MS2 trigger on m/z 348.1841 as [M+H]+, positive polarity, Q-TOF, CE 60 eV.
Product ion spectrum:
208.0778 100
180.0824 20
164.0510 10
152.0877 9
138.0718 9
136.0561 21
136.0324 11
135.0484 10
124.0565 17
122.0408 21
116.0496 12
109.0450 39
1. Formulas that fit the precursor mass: C17H22FN5O2 (+3.1 ppm), C18H31Cl2NO (-4.2 ppm), C14H26ClF4N3 (+4.9 ppm), C12H25N7O3S (+8.3 ppm); 38 CHNOPSFCl formulas within 10 ppm
2. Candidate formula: C17H22FN5O2
3. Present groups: amide, aniline nitrogen, benzene ring, morpholine, aryl fluoride
4. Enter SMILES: C(=O)(NCc1ncnn1C(C)C)c1ccc(N2CCOCC2)c(F)c1
5. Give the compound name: 3-fluoro-4-(morpholin-4-yl)-N-{[1-(propan-2-yl)-1H-1,2,4-triazol-5-yl]methyl}benzamide
